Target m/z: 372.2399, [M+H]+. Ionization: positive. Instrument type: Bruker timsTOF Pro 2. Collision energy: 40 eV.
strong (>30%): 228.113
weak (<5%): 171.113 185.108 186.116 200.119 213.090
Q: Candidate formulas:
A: C20H29N5O2 (+1.3 ppm), C20H37NOS2 (+2.6 ppm), C19H34ClN3O2 (-3.6 ppm), C13H34N5O5P (+7.7 ppm), C12H30FN7O5 (+9.1 ppm); 30 CHNOPSFCl formulas within 10 ppm
Q: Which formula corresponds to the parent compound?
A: C20H29N5O2
Q: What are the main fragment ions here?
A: 228.113 C13H14N3O+
Q: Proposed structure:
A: N(C)(C)c1cc(CNC(=O)N2CCOC(CN(C)C)C2)c2ccccc2n1
